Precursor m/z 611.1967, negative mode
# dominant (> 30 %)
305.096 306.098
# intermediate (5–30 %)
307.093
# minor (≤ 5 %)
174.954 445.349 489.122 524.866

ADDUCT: [2M-H]-
NEUTRAL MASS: 306.1016
FORMULA: C15H15FN2O4
INSTRUMENT: Bruker timsTOF Pro 2
COLLISION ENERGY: 20 eV
CCS: 242.3
